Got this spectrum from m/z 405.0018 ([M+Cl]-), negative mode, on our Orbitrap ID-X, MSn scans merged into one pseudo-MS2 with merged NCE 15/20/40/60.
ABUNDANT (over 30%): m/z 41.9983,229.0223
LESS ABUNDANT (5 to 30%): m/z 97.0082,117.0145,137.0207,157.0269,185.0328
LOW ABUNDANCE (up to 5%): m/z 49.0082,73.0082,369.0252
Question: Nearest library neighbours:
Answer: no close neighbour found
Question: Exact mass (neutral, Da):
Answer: 370.0332
Question: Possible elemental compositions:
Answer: C22H11ClN2S (-2.0 ppm), C11H15F5O4S2 (-2.1 ppm), C16H10ClF3N2O3 (-2.2 ppm), C11H7FN6O8 (+3.9 ppm); 100 CHNOPSFCl formulas within 5 ppm
Question: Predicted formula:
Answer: C16H10ClF3N2O3
Question: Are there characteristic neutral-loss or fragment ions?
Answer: 41.9983 = cyanate
Question: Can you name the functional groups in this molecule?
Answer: phenol; benzene ring; trifluoromethyl; aryl chloride
Question: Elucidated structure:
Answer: O=c1oc(-c2ccc(C(F)(F)F)cc2)nn1Cc1cc(Cl)ccc1O
